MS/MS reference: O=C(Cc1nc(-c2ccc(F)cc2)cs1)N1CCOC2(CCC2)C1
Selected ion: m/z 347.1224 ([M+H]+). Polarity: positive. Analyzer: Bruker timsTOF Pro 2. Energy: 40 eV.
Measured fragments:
BIG PEAKS	128.108 [C7H14NO+] 152.010 192.029 [C10H7FNS+] 220.024 [C11H7FNOS+]
MID-SIZE PEAKS	100.076 [C5H10NO+] 110.097 [C7H12N+] 219.040 [C11H8FN2S+] 263.066 [C13H12FN2OS+] 329.113 [C18H18FN2OS+]
SMALL PEAKS	82.065 [C5H8N+] 84.081 [C5H10N+] 258.075 262.058 [C13H11FN2OS+] 347.123 [C18H20FN2O2S+]
